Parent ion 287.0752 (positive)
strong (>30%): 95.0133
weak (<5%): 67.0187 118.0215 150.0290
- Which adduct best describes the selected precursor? [M+H]+
- Monoisotopic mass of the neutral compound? 286.0678
- Formula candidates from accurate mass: C11H9F3N4O2 (+0.6 ppm), C16H12ClFN2 (+2.2 ppm), C8H10F4N4O3 (-3.4 ppm); 45 CHNOPSFCl formulas within 10 ppm
- What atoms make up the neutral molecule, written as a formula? C11H9F3N4O2
- Write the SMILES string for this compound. C1c2nnc(C(F)(F)F)n2CCN1C(=O)c1ccco1
- Instrument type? Bruker timsTOF Pro 2
- Which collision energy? 60 eV
- CCS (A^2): 156.6
